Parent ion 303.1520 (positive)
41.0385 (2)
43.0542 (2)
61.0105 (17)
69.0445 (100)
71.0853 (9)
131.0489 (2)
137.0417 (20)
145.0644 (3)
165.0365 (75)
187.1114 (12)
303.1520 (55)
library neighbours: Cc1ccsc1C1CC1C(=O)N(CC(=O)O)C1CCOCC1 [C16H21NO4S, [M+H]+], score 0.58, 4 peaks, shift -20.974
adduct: [M+H]+
neutral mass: 302.1453
formula: C17H22N2OS
smiles: CCCCCOc1ccccc1C(=CSC)n1ccnc1
name: Neticonazole
instrument: Orbitrap ID-X
collision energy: 20% (normalized)
